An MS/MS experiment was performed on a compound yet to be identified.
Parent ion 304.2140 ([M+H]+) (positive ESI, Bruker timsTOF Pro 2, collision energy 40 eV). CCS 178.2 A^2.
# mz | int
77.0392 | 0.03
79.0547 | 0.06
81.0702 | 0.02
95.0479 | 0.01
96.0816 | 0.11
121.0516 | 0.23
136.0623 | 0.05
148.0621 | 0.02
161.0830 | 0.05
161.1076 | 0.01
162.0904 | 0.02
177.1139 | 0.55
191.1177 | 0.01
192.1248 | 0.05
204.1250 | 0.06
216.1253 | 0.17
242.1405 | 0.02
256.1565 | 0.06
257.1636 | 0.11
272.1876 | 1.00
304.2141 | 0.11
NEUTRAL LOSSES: CH4O (methanol) to 272.1876
FORMULA: C16H25N5O
SMILES: COC1(CNc2ccc3nnc(C(C)(C)C)n3n2)CCCC1
NAME: 3-tert-butyl-N-[(1-methoxycyclopentyl)methyl]-[1,2,4]triazolo[4,3-b]pyridazin-6-amine
